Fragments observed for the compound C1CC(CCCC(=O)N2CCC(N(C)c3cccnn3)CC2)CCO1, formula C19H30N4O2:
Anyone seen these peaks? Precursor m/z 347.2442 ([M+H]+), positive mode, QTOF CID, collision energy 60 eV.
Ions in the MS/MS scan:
67.055	15
77.039	12
79.054	12
81.045	7
81.070	11
82.066	14
84.081	59
91.055	27
93.070	14
95.086	5
107.086	7
109.064	5
109.101	5
110.072	100
119.087	5
122.072	4
CCS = 180.2
